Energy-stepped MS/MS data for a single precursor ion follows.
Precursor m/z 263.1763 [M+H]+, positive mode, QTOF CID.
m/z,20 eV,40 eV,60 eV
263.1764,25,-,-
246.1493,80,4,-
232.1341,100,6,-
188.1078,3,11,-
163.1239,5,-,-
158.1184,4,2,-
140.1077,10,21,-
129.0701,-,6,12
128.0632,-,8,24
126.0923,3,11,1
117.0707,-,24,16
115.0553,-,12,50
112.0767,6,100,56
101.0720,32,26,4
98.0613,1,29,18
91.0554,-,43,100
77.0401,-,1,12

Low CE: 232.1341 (C14H18NO2+) most intense. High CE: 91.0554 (C7H7+) most intense.
Q: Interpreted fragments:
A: 246.1493 C15H20NO2+, 232.1341 C14H18NO2+, 188.1078 C12H14NO+, 140.1077 C8H14NO+, 128.0632 C10H8+, 126.0923 C7H12NO+, 117.0707 C9H9+, 115.0553 C9H7+
Q: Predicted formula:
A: C15H22N2O2
Q: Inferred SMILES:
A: CN(CCN)C(=O)C1CCCOC1c1ccccc1
